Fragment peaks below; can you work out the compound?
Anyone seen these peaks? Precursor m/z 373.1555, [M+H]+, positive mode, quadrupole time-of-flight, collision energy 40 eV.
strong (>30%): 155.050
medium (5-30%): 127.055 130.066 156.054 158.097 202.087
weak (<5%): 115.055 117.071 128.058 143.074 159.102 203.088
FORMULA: C23H20N2O3
RDBE: 15
GROUPS: amide, carbamate, benzene ring
SMILES: c12ccccc1cccc2C(=O)N1CCc2c(cccc2N2CCOC2=O)C1
